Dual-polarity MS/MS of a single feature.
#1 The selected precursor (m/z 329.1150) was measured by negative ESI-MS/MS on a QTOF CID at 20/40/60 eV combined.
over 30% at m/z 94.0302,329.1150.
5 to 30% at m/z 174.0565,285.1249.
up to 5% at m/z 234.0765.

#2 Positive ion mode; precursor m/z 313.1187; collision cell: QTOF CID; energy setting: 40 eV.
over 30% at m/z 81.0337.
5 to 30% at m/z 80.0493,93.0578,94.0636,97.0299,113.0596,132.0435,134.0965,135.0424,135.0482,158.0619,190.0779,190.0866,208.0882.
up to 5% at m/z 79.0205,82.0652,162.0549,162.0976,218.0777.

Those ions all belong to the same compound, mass 330.1223 from 329.1150 as [M-H]-; 330.1220 from 313.1187 as [M+H-H2O]+.
{"formula": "C17H18N2O5", "fragments": "from the [M+H-H2O]+ precursor, 190.0866 C11H12NO2+; 158.0619 C10H8NO+; 97.0299 C5H5O2+; 94.0636 C6H8N+; 81.0337 C5H5O+", "smiles": "O=C(O)C1CCCN(C(=O)c2ccc(Cn3ccccc3=O)o2)C1"}
